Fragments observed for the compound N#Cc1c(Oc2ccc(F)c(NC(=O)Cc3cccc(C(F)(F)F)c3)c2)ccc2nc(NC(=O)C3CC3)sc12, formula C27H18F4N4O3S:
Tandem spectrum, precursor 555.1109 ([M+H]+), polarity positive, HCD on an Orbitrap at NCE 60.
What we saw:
strong (>30%): 69.0335 159.0418 301.0560
medium (5-30%): 150.0248 167.0306
weak (<5%): 190.0069 274.0457 284.0297 300.0487
